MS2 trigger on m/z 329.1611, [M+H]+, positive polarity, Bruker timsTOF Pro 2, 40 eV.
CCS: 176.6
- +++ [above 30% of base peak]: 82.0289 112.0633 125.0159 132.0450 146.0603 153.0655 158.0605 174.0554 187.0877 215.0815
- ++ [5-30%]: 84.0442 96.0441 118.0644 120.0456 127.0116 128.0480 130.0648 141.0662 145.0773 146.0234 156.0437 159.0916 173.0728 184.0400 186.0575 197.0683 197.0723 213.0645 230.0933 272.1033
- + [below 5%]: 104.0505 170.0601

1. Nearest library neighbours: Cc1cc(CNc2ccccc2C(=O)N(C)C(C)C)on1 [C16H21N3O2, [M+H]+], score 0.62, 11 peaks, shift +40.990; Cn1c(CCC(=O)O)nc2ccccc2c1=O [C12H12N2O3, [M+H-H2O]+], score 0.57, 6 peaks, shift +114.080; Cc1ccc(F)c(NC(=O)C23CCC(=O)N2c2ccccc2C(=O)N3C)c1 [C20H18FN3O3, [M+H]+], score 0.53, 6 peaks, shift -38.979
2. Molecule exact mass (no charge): 328.1535
3. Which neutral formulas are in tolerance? C17H20N4O3 (+0.9 ppm), C10H20N10OS (-1.2 ppm), C12H21ClN8O (+3.5 ppm), C15H17FN8 (-6.7 ppm), C13H16N10O (+9.0 ppm); 45 CHNOPSFCl formulas within 10 ppm
4. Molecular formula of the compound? C17H20N4O3
5. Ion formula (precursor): C17H21N4O3+
6. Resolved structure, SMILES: Cn1c(CNc2ccccc2C(=O)NC2CC2)cc(=O)n(C)c1=O
7. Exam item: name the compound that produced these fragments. N-cyclopropyl-2-{[(1,3-dimethyl-2,6-dioxo-1,2,3,6-tetrahydropyrimidin-4-yl)methyl]amino}benzamide
